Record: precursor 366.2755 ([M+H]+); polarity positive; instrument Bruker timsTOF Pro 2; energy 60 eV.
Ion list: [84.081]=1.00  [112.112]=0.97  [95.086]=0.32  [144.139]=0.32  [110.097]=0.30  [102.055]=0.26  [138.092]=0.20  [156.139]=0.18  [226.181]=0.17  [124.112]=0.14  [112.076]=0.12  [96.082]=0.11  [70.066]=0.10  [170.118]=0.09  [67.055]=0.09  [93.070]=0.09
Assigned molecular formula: C20H35N3O3
Name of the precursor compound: N-cyclopentyl-3-[4-(methoxymethyl)azepane-1-carbonyl]piperidine-1-carboxamide
Structure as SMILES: C1CCC(NC(=O)N2CCCC(C(=O)N3CCCC(COC)CC3)C2)C1
